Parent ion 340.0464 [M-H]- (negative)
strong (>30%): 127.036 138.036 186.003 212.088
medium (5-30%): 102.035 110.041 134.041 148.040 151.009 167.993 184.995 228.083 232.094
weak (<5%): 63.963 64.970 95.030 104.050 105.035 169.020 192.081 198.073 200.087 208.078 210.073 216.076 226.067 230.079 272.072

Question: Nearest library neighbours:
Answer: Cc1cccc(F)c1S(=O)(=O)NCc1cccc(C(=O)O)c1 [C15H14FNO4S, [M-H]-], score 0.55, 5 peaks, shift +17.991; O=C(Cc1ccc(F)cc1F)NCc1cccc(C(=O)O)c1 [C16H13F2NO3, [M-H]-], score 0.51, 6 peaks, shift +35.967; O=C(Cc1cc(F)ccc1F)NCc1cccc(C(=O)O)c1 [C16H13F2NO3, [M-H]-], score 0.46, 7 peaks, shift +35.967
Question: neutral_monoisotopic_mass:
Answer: 341.0533
Question: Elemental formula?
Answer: C15H13F2NO4S
Question: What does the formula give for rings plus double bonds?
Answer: 9
Question: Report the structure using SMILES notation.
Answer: O=C(O)c1cccc(CNS(=O)(=O)Cc2c(F)cccc2F)c1
Question: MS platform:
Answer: Bruker timsTOF Pro 2
Question: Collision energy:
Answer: 40 eV
Question: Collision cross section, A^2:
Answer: 168.6
